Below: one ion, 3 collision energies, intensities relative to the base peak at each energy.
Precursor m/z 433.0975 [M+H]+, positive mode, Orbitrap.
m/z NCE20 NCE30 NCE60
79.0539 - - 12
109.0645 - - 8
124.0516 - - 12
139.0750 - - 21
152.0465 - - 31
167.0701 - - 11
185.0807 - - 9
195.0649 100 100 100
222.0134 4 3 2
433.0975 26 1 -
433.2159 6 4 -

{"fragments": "195.0649 C10H11O4+; 167.0701 C9H11O3+; 139.0750 C8H11O2+; 79.0539 C6H7+", "formula": "C21H21ClN2O4S", "smiles": "COc1cc(C(=O)NCCc2csc(-c3ccc(Cl)cc3)n2)cc(OC)c1OC"}
